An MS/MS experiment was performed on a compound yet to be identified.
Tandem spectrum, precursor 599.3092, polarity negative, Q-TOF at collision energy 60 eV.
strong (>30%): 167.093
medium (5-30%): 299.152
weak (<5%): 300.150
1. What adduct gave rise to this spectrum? [2M-H]-
2. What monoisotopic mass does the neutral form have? 300.1586
3. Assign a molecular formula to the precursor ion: C32H39N8O4-
4. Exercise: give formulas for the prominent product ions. 299.152 C16H19N4O2-; 167.093 C7H11N4O-
5. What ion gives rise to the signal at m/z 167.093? C7H11N4O-
6. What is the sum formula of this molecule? C16H20N4O2
7. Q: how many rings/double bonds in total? 9
8. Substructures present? amide; benzene ring; piperidine
9. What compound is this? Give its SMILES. O=C(CCc1ccccc1)N1CCC(c2nc(=O)[nH][nH]2)CC1
10. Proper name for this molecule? 5-[1-(3-phenylpropanoyl)piperidin-4-yl]-2,3-dihydro-1H-1,2,4-triazol-3-one
